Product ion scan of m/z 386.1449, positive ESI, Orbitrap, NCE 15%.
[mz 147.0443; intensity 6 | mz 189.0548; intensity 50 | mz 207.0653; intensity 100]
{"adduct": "[M+NH4]+", "neutral_mass": "368.1107", "candidate_formulas": "C11H19ClF2N8S (+0.2 ppm), C17H20O9 (+0.9 ppm), C9H21ClF3N6O2P (+1.8 ppm); 62 CHNOPSFCl formulas within 5 ppm", "formula": "C17H20O9", "precursor_ion": "C17H24NO9+", "fragments": "207.0653 C11H11O4+; 189.0548 C11H9O3+; 147.0443 C9H7O2+", "class": "Organic oxygen compounds > Organooxygen compounds > Carbohydrates and carbohydrate conjugates", "smiles": "O=C(O)CCc1cc2ccoc2cc1OC1OC(CO)C(O)C(O)C1O", "name": "Cnidioside A", "main_family": "Apiaceae"}
